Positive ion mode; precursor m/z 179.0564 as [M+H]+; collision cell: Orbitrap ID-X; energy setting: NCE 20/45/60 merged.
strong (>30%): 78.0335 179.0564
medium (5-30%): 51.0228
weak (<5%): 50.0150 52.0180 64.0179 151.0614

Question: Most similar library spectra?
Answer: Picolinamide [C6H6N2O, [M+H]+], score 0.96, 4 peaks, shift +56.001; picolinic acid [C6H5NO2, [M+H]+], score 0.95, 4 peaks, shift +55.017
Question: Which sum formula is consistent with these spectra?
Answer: C7H6N4O2
Question: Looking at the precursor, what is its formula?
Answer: C7H7N4O2+
Question: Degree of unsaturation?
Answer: 7
Question: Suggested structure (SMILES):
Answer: Cn1nnc2c(C(=O)O)ccnc21
